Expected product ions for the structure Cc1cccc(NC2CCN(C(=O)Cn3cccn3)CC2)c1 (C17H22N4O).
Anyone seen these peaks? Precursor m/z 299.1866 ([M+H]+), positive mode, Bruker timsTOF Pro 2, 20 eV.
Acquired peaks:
Dominant, > 30 %:
192.114 216.114 299.188
Intermediate, 5–30 %:
81.045 84.081 138.067 180.114 281.177
Minor, ≤ 5 %:
108.081
CCS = 167.1
